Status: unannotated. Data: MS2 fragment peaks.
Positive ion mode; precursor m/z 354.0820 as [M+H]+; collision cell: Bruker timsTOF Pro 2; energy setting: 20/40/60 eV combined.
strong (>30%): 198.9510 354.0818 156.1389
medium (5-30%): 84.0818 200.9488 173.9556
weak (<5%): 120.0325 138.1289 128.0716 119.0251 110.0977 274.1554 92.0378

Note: [M+H]+ assumed; M = 354.0820 - 1.0073 = 353.0747 Da.
The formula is C15H20BrN3O2 (+2.4 ppm, RDBE 7).
Reading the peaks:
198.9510 C6H4BrN2O+, loss of C9H17NO
156.1389 C9H18NO+, loss of C6H3BrN2O
138.1289 C9H16N+, loss of C6H5BrN2O2
120.0325 C6H4N2O+, loss of C9H17BrNO
84.0818 C5H10N+, loss of C10H11BrN2O2; tetrahydropyridinium (piperidine type)
Each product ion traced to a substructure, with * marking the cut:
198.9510 *C(=O)Nc1ccncc1Br
156.1389 *N1CCC(OC2CCC2)CC1
120.0325 *C(=O)Nc1ccncc1*
84.0818 *C1CCN(*)CC1
Top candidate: N-(3-bromopyridin-4-yl)-4-cyclobutoxypiperidine-1-carboxamide, C15H20BrN3O2, SMILES O=C(Nc1ccncc1Br)N1CCC(OC2CCC2)CC1
